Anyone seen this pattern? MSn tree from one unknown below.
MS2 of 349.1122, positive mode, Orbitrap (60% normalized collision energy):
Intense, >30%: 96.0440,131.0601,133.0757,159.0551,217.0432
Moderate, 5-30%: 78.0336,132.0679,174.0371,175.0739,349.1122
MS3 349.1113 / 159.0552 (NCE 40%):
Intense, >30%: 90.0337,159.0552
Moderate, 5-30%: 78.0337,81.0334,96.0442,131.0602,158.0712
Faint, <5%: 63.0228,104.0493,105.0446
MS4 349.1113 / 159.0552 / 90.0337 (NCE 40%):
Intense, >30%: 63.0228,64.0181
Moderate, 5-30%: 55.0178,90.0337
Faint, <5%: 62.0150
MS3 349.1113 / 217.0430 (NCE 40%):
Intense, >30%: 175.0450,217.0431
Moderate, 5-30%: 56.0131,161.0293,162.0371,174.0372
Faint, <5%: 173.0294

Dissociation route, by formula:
C19H17N4OS+, minus C10H10N2S gives C9H7N2O+, minus C3H3NO gives C6H4N+
C19H17N4OS+, minus C8H8N2 gives C11H9N2OS+
{"adduct": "[M+H]+", "formula": "C19H16N4OS", "smiles": "c1ccsc1-c1cncc(CNC(=O)c2c(C)nc3ccccn23)c1"}
